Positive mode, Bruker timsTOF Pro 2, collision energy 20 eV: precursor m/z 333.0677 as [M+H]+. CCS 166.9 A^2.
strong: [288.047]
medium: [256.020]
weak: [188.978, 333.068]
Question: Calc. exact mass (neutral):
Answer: 332.0598
Question: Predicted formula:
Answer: C13H17ClN2O4S
Question: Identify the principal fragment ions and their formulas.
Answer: 288.047 C12H15ClNO3S+, 256.020 C11H11ClNO2S+, 188.978 C7H6ClO2S+
Question: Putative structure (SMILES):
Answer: COC1CC(C(N)=O)N(S(=O)(=O)c2cccc(C)c2Cl)C1
Question: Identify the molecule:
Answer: (2S,4S)-1-(2-chloro-3-methylbenzenesulfonyl)-4-methoxypyrrolidine-2-carboxamide
